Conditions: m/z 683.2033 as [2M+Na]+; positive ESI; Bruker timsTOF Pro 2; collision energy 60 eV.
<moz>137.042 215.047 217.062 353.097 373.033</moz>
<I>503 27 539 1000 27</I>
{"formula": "C14H22N2O3S2", "fragments": "137.042 C8H9S+", "smiles": "c1c(CN(C(=O)CS(=O)(=O)NC)C(C)C)sc2c1CCC2"}
